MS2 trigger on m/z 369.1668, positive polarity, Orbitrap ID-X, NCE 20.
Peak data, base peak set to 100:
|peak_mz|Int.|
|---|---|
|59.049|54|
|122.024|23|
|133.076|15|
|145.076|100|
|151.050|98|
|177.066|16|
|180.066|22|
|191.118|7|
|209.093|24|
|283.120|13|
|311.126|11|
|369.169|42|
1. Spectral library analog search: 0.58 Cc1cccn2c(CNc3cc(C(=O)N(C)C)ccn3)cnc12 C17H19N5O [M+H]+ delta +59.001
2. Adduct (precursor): [M+H]+
3. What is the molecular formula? C18H20N6O3
4. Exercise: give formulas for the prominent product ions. 209.093 C10H13N2O3+, 151.050 C7H7N2O2+, 59.049 C3H7O+
5. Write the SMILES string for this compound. COCCOc1cc(C(=O)NCc2nnnn2-c2ccc(C)cc2)ccn1
